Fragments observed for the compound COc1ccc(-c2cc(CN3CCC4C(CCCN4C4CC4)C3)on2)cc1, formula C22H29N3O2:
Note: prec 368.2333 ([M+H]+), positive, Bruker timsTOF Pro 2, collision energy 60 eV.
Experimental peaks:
intense (30-100%): m/z 77.039 [C6H5+],160.076 [C10H10NO+]
moderate (5-30%): m/z 70.065 [C4H8N+],79.054 [C6H7+],92.026,94.065 [C6H8N+],96.081 [C6H10N+],107.049 [C7H7O+],108.081 [C7H10N+],110.097 [C7H12N+],112.113 [C7H14N+],134.061 [C8H8NO+],136.112 [C9H14N+],138.128 [C9H16N+],145.053 [C9H7NO+],188.071 [C11H10NO2+]
CCS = 203.7
